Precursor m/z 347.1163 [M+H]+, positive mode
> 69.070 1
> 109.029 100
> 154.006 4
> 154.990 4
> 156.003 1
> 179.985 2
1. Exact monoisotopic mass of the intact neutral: 346.1084
2. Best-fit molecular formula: C18H19ClN2O3
3. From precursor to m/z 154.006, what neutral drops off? C11H15NO2
4. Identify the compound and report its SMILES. Cc1occc1C(=O)Nc1ccc(C(=O)N2CCCCC2)c(Cl)c1
5. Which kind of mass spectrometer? Bruker timsTOF Pro 2
6. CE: 60 eV
7. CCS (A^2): 186.0
